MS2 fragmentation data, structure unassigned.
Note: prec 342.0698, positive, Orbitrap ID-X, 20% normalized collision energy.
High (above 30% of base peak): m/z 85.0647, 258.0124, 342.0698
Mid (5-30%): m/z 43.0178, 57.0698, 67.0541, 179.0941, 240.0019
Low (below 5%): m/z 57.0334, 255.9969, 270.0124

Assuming [M+H]+, what neutral mass results? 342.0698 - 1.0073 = 341.0625 Da.
Elemental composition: C15H20BrNO3, -0.4 ppm, RDBE 6.
Reading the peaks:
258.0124 C10H13BrNO2+, loss of C5H8O
240.0019 C10H11BrNO+, loss of C5H10O2
179.0941 C10H13NO2+, loss of C5H8BrO
85.0647 C5H9O+, loss of C10H12BrNO2
67.0541 C5H7+, loss of C10H14BrNO3
57.0698 C4H9+, loss of C11H12BrNO3; butyl cation
43.0178 C2H3O+, loss of C13H18BrNO2
Annotation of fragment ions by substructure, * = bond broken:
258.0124 *N(CC)c1cc(Br)cc(C(=O)O)c1C
240.0019 *C(=O)c1cc(Br)cc(N(*)CC)c1C
179.0941 *c1cc(C(=O)O)c(C)c(N(*)CC)c1
85.0647 *C1CCOCC1
Formula C15H20BrNO3 - structure CCN(c1cc(Br)cc(C(=O)O)c1C)C1CCOCC1.
